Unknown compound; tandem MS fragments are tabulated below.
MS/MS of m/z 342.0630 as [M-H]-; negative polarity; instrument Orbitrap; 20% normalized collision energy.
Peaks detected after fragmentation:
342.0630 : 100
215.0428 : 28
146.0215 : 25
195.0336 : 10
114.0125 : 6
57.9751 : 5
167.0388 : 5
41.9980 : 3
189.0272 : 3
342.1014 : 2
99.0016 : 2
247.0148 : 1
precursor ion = C13H11F3N5OS-
fragments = 114.0125 C3H4N3S-; 41.9980 CNO-
diagnostic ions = 41.9980 = cyanate
formula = C13H12F3N5OS
rdbe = 9
groups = amide; pyridine; trifluoromethyl
name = N-[1-(5-Methyl-1,3,4-thiadiazol-2-yl)azetidin-3-yl]-6-(trifluoromethyl)pyridine-3-carboxamide
smiles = Cc1nnc(N2CC(NC(=O)c3ccc(C(F)(F)F)nc3)C2)s1
